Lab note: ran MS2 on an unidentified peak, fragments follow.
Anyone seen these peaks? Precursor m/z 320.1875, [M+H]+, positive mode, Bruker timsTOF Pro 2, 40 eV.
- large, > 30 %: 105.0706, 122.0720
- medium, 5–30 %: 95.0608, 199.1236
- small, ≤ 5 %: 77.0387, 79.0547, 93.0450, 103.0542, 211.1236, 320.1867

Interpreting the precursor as [M+H]+ gives M = 320.1875 - 1.0073, i.e. 319.1802 Da.
10 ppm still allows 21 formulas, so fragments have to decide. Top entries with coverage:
C19H21N5 +1.7 ppm, 100%
C16H22FN5O -1.9 ppm, 100%
C16H25N5S -8.9 ppm, 100%
Tied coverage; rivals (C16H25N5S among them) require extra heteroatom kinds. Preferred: C19H21N5, +1.7 ppm, RDBE 12.
Can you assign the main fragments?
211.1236 C14H15N2+, loss of C5H7N3
199.1236 C13H15N2+, loss of C6H7N3
122.0720 C6H8N3+, loss of C13H14N2
105.0706 C8H9+, loss of C11H13N5
95.0608 C5H7N2+, loss of C14H15N3
Output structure Cc1cc(N2CCc3c(ncn3CCc3ccccc3)C2)ncn1, formula C19H21N5.
